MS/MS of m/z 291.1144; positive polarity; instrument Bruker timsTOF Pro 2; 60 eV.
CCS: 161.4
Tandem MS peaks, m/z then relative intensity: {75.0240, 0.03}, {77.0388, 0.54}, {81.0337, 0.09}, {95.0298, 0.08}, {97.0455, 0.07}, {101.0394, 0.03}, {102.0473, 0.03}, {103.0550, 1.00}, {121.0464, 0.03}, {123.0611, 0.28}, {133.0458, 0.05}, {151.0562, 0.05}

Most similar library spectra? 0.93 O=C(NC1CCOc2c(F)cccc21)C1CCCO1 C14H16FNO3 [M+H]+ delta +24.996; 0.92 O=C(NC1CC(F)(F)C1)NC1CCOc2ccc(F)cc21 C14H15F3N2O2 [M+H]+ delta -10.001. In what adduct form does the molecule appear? [M+H]+. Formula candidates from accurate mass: C7H17ClF2N6O2 (+0.6 ppm), C15H15FN2O3 (+1.6 ppm), C13H20FO4P (-4.1 ppm), C10H15F5N2O2 (+6.0 ppm); 41 CHNOPSFCl formulas within 10 ppm. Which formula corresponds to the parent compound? C15H15FN2O3. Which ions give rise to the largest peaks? 151.0562 C9H8FO+, 133.0458 C9H6F+, 123.0611 C8H8F+, 97.0455 C6H6F+, 95.0298 C6H4F+, 81.0337 C5H5O+, 77.0388 C6H5+. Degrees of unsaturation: 9. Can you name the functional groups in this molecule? urea, benzene ring, furan, aryl fluoride. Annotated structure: c1occc1CNC(=O)NC1CCOc2ccc(F)cc21. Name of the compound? 1-(6-fluoro-3,4-dihydro-2H-1-benzopyran-4-yl)-3-[(furan-3-yl)methyl]urea.
